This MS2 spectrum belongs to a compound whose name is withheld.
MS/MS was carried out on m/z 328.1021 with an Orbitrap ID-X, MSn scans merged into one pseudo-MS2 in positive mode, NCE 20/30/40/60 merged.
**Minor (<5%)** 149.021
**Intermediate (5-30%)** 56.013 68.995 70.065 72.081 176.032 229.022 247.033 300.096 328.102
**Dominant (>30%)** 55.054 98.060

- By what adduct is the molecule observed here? [M+H]+
- Precursor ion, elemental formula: C13H13F3N5O2+
- Peak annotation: 98.060 C5H8NO+; 72.081 C4H10N+; 68.995 CF3+; 56.013 C2H2NO+; 55.054 C4H7+
- Identify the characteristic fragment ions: 70.065 = pyrrolinium (proline/pyrrolidine immonium)
- Provide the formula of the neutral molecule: C13H12F3N5O2
- RDBE: 9
- What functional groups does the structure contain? amide; benzene ring; pyrrolidine; trifluoromethyl
- SMILES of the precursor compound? O=C(c1nnn(-c2ccc(OC(F)(F)F)cc2)n1)N1CCCC1
